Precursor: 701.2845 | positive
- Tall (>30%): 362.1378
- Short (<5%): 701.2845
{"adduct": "[2M+Na]+", "neutral_mass": "339.1471", "formula": "C20H21NO4", "rdbe": "11", "instrument": "Bruker timsTOF Pro 2", "collision_energy": "20 eV", "ccs": "255.2"}
